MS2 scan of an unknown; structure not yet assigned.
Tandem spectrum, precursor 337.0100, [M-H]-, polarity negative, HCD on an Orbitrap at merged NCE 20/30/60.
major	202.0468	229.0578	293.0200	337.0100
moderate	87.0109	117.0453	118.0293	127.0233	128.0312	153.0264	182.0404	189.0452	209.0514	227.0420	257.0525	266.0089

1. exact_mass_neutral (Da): 338.0173
2. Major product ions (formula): 293.0200 C13H7F2N2O2S-; 266.0089 C12H6F2NO2S-; 128.0312 C6H4F2N-
3. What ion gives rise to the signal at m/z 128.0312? C6H4F2N-
4. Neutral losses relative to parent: CO2 (carbon dioxide) to 293.0200
5. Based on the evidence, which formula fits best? C14H8F2N2O4S
6. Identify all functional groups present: carboxylic acid, aniline nitrogen, nitrile, sulfonamide, benzene ring, aryl fluoride
7. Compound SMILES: N#Cc1ccccc1S(=O)(=O)Nc1cc(F)c(F)cc1C(=O)O
